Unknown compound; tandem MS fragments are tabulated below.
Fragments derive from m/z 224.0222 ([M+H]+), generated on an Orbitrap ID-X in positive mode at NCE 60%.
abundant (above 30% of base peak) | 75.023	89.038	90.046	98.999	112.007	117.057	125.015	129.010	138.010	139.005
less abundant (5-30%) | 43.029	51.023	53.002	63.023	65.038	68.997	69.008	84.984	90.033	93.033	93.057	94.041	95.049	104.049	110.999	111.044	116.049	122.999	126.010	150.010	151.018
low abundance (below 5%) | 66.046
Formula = C9H6ClN3O2
Groups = carboxylic acid; benzene ring; aryl chloride
Smiles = O=C(O)c1cnnn1-c1ccccc1Cl
